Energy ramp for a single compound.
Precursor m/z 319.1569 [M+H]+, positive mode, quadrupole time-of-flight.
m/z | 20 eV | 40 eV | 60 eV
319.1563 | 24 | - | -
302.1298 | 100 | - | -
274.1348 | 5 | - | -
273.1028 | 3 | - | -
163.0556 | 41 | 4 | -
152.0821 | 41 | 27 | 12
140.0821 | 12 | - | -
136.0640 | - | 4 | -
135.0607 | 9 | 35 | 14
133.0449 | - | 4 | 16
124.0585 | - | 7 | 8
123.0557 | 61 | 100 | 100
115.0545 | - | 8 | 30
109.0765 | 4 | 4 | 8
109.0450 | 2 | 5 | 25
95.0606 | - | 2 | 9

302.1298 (C16H17FN3O2+) rules the low-energy spectrum, and 123.0557 (C6H7N2O+) rules the high-energy one.
1. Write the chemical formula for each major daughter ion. 302.1298 C16H17FN3O2+; 163.0556 C10H8FO+; 152.0821 C7H10N3O+; 140.0821 C6H10N3O+; 135.0607 C9H8F+; 133.0449 C9H6F+; 123.0557 C6H7N2O+; 115.0545 C9H7+
2. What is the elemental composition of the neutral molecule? C16H19FN4O2
3. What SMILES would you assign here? Cc1cc(C(=O)NCC(Cc2ccc(F)cc2)C(N)=O)n(C)n1
